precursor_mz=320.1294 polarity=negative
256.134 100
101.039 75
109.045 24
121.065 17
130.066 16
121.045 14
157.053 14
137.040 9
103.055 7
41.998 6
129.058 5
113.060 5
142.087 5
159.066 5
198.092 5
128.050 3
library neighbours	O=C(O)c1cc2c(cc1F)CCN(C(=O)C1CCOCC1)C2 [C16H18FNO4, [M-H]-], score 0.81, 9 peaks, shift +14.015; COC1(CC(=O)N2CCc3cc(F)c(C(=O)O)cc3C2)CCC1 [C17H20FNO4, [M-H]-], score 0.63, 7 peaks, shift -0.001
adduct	[M-H]-
candidate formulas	C12H21ClFN5O2 (-0.3 ppm), C18H21F2NS (+1.2 ppm), C17H20FNO4 (-3.0 ppm), C9H22ClF2N5O3 (-3.9 ppm); 20 CHNOPSFCl formulas within 5 ppm
formula	C17H20FNO4
fragments	256.134 C16H18NO2-, 130.066 C9H8N-, 121.065 C8H9O-, 109.045 C7H6F-, 101.039 C8H5-
diagnostic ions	41.998 = cyanate
groups	carboxylic acid, amide, benzene ring, aryl fluoride
smiles	CC1(C(=O)N2CCc3cc(F)c(C(=O)O)cc3C2)CCCOC1
instrument	Orbitrap ID-X
collision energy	NCE 60
